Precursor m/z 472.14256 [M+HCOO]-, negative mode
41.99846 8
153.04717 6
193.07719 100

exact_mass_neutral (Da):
427.1445
Which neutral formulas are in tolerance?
C24H18FN5O2 (-0.2 ppm), C13H26ClF4N5O2S (+2.7 ppm), C10H25Cl2F2N9O3 (+4.2 ppm), C20H26FNO6S (-5.0 ppm); 90 CHNOPSFCl formulas within 5 ppm
Assigned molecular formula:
C24H18FN5O2
Can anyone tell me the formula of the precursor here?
C25H19FN5O4-
Inferred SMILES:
N#CCCn1cc(C(=O)Nc2ccc(F)c(C(N)=O)c2)c(-c2cccc3ccccc23)n1
MS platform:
Orbitrap ID-X
CE:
60% (normalized)
